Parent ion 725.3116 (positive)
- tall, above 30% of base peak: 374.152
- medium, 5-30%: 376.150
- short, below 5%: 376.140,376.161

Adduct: [2M+Na]+
Formula: C17H25N3O3S
Precursor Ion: C34H50N6NaO6S2+
Instrument: Bruker timsTOF Pro 2
Collision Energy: 60 eV
Ccs: 262.0
